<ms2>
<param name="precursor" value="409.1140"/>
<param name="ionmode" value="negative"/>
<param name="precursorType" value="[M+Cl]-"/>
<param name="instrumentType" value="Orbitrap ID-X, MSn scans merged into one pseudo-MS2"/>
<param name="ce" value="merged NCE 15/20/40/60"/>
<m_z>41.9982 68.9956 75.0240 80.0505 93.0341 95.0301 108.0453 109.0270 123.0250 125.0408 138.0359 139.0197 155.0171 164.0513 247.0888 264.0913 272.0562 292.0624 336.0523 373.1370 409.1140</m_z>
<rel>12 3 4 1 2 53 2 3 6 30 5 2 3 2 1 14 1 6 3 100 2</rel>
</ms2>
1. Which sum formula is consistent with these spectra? C20H20F2N2O3
2. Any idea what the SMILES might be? O=C(NOCc1ccc(F)cc1)C1CCCN(C(=O)c2ccc(F)cc2)C1
